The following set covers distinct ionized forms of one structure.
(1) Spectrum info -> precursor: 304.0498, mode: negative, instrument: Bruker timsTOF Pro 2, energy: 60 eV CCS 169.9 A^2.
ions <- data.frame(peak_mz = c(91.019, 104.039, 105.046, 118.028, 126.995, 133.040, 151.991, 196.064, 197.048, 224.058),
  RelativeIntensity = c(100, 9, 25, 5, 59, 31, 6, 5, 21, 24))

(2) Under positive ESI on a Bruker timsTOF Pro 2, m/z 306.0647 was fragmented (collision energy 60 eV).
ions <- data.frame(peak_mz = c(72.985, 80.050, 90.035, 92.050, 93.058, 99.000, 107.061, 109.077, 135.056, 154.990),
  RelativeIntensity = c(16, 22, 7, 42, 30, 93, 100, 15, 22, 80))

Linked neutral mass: 305.0571 from 304.0498 as [M-H]-, 305.0574 from 306.0647 as [M+H]+
Composition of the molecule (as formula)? C14H12ClN3O3. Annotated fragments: from the [M-H]- precursor, 133.040 C7H5N2O-, 126.995 C6H4ClO-, 105.046 C6H5N2-, 104.039 C6H4N2-, 91.019 C6H3O-. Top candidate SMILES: NC(=O)Nc1ccc(NC(=O)c2c(O)cccc2Cl)cc1. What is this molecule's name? N-[4-(carbamoylamino)phenyl]-2-chloro-6-hydroxybenzamide.
